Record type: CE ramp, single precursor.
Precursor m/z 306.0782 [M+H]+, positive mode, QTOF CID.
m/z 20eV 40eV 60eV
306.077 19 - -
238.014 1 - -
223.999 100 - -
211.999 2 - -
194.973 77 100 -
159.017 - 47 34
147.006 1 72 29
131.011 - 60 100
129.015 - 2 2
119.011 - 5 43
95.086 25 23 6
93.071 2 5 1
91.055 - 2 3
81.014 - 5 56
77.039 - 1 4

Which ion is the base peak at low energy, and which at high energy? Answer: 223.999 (C7H5F3NO2S+) and 131.011 (C6H2F3+), respectively.
Key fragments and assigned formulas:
223.999 C7H5F3NO2S+; 194.973 C6H2F3O2S+; 131.011 C6H2F3+; 95.086 C7H11+
What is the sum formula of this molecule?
C13H14F3NO2S
Which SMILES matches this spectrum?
O=S(=O)(c1ccc(F)c(F)c1F)N1CC2(CCCC2)C1
Name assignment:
2-(2,3,4-trifluorobenzenesulfonyl)-2-azaspiro[3.4]octane
